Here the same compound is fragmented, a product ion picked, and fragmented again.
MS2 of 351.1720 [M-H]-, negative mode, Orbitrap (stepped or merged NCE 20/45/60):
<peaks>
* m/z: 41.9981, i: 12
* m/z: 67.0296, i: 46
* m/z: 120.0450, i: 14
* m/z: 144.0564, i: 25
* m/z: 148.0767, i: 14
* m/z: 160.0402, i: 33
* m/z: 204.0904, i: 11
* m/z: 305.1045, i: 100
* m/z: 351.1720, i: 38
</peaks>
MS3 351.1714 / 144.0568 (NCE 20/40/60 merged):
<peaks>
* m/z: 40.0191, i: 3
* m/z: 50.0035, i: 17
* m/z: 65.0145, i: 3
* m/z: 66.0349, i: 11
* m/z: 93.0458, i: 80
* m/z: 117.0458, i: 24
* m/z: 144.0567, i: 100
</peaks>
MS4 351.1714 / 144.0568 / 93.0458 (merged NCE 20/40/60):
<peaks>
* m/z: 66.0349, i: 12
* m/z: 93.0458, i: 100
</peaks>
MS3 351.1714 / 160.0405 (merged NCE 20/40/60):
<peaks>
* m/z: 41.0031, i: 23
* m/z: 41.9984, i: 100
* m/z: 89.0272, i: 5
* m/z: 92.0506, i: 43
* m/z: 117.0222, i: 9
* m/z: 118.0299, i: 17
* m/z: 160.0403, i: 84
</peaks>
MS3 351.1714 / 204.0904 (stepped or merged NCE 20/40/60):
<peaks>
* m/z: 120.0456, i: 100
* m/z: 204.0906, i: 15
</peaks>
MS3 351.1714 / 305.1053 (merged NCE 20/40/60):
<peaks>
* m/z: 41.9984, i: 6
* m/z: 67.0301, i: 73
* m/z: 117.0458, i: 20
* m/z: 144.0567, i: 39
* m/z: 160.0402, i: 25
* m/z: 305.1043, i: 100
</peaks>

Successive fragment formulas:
C21H23N2O3-, minus C12H17NO gives C9H6NO2-
C21H23N2O3-, minus C10H11O gives C11H12N2O2-
C21H23N2O3-, minus C2H8N gives C19H15NO3-
Formula: C21H24N2O3. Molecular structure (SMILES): COc1ccc(N2CC(CNC(=O)CCc3ccccc3)CC2=O)cc1.
